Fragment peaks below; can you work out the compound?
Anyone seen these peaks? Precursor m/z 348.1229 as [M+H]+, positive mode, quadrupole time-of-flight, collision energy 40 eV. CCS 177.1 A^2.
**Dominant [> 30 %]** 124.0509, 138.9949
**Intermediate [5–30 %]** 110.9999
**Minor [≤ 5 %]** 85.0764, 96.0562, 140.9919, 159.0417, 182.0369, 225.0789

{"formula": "C16H18ClN5O2", "smiles": "Cn1nccc1NC(=O)N1CCN(C(=O)c2cccc(Cl)c2)CC1"}
